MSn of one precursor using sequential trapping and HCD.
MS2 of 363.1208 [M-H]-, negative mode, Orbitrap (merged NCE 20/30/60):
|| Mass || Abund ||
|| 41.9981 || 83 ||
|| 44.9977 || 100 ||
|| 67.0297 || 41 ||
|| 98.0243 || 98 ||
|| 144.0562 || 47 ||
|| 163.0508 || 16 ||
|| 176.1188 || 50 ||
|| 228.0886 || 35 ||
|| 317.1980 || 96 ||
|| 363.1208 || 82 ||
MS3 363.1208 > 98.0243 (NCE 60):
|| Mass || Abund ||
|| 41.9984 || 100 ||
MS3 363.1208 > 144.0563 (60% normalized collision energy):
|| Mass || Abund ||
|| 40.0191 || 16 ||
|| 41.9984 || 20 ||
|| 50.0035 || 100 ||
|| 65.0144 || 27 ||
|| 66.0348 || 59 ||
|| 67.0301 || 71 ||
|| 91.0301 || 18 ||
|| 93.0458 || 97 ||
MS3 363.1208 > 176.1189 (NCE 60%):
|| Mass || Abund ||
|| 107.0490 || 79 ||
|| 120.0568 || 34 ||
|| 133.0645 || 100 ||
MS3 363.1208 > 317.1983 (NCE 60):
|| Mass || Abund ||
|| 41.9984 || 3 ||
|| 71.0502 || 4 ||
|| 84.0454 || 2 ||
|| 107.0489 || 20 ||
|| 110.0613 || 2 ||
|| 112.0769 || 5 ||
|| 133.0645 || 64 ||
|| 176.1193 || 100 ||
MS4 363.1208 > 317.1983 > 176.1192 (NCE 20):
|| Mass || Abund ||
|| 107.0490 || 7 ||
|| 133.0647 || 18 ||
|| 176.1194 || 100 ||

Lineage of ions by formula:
C18H15N6O3- -(C10H9N3O3)-> C8H6N3-
1. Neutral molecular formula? C18H16N6O3
2. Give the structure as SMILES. c1ccoc1-c1noc(CCC(=O)NCc2ccnc(-n3ccnc3)c2)n1
